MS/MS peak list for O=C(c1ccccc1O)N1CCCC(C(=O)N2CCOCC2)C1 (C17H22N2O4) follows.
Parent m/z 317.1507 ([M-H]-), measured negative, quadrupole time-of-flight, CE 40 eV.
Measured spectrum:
strong (>30%): 118.0301 [C7H4NO-] 136.0401 [C7H6NO2-]
medium (5-30%): 91.0179 [C6H3O-] 93.0343 [C6H5O-] 99.0446 [C5H7O2-] 162.0551 [C9H8NO2-]
weak (<5%): 110.0604 [C6H8NO-] 148.0390 [C8H6NO2-] 317.1538
Collision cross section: 173.0
